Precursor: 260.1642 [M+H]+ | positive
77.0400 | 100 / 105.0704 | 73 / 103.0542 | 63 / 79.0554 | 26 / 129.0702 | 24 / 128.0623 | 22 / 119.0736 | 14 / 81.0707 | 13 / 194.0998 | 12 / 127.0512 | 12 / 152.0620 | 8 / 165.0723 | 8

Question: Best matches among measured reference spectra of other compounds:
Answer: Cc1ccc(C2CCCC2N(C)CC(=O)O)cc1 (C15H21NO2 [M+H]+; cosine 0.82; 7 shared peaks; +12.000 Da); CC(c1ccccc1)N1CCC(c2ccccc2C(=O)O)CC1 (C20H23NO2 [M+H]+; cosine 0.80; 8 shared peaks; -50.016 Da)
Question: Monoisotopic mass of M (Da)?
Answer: 259.1572
Question: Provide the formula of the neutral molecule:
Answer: C16H21NO2
Question: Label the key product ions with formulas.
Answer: 119.0736 C8H9N+, 105.0704 C8H9+, 103.0542 C8H7+, 81.0707 C6H9+, 79.0554 C6H7+, 77.0400 C6H5+
Question: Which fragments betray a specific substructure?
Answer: 77.0400 = phenyl
Question: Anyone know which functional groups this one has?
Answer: amide, methoxy, benzene ring
Question: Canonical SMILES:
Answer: COCc1cccc(CNC(=O)CC2C=CCC2)c1
Question: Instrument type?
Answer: Bruker timsTOF Pro 2
Question: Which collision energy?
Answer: 60 eV
Question: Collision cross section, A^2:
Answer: 236.2
